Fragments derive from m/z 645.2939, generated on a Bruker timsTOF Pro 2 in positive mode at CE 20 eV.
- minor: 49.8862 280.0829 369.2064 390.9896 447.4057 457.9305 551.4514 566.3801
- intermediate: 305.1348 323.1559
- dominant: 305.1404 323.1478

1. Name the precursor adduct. [2M+H]+
2. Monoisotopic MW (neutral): 322.1430
3. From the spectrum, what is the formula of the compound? C18H18N4O2
4. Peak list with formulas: 305.1404 C18H17N4O+
5. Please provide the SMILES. CCOc1ccc(C(=O)Nc2ccccc2-c2nncn2C)cc1
